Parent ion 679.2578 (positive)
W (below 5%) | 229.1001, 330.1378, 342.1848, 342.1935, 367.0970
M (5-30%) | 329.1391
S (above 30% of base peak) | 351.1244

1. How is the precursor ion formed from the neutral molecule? [2M+Na]+
2. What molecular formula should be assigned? C17H17FN4O2
3. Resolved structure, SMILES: COc1ccc(CN(C)C(=O)Cn2nnc3ccccc32)cc1F
4. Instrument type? Bruker timsTOF Pro 2
5. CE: stepped 20/40/60 eV
6. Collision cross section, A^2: 240.7
